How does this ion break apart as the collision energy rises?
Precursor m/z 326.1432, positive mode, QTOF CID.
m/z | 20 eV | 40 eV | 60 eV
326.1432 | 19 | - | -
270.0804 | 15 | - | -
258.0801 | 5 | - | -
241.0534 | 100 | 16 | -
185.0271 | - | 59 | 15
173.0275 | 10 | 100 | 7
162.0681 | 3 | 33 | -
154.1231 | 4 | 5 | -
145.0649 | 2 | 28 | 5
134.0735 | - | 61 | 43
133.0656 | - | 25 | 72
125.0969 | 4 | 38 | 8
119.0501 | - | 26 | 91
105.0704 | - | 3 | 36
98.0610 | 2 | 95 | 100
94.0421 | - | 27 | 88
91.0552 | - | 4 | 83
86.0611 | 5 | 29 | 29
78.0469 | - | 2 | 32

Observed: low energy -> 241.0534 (C11H13O4S+) base peak; high energy -> 98.0610 (C5H8NO+) base peak.
Adduct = [M+H]+
Fragments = 270.0804 C12H16NO4S+, 241.0534 C11H13O4S+, 185.0271 C8H9O3S+, 173.0275 C7H9O3S+, 162.0681 C10H10O2+, 145.0649 C10H9O+, 134.0735 C9H10O+, 133.0656 C9H9O+
Formula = C16H23NO4S
Smiles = CC1(C)CCN1C(=O)CCCOc1ccc(S(C)(=O)=O)cc1
